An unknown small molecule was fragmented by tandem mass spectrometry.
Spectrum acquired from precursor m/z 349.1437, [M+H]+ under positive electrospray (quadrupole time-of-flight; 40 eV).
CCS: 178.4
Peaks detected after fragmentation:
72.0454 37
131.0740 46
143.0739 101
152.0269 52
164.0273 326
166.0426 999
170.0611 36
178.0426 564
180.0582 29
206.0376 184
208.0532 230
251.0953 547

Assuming [M+H]+, what neutral mass results? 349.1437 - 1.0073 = 348.1364 Da.
There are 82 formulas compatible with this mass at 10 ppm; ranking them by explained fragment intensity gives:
C14H22ClFN4O3 -0.1 ppm, 100%
C15H20N6O2S -1.2 ppm, 100%
C12H18F2N6O4 +1.9 ppm, 100%
C17H21ClN4O2 +3.2 ppm, 100%
C16H21N4O3P +3.7 ppm, 100%
Fragments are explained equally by C17H21ClN4O2 and C15H20N6O2S; identified formula C17H21ClN4O2 (+3.2 ppm, RDBE 9).
Annotated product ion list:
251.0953 C13H16ClN2O+, loss of C4H6N2O
208.0532 C11H11ClNO+, loss of C6H11N3O
206.0376 C11H9ClNO+, loss of C6H13N3O
178.0426 C10H9ClN+, loss of C7H13N3O2
166.0426 C9H9ClN+, loss of C8H13N3O2
164.0273 C9H7ClN+, loss of C8H15N3O2
143.0739 C10H9N+, loss of C7H13ClN3O2
Record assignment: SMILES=CCc1nnc(CN2CC(CC(=O)N(C)C)c3cc(Cl)ccc32)o1; formula=C17H21ClN4O2
